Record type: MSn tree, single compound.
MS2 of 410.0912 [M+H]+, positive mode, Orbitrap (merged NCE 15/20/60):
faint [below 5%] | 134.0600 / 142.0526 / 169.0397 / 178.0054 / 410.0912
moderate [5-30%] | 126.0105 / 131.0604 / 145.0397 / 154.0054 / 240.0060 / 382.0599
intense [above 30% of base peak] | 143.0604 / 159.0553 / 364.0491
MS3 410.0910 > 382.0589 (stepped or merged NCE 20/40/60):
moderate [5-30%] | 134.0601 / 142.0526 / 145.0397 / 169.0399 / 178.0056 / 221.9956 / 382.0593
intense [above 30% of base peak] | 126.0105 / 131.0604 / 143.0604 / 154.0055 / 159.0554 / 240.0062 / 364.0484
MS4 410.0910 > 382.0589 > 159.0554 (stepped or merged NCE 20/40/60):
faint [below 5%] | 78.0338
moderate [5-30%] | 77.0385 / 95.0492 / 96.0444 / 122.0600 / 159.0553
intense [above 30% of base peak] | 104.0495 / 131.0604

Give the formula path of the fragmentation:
C21H17ClN3O4+ -(C2H4)-> C19H13ClN3O4+
{"formula": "C21H16ClN3O4", "smiles": "CCOC(=O)c1c(Nc2ccccc2Cl)oc(C=C2C=Nc3ncccc32)c1O", "name": "Cdc7-IN-1"}
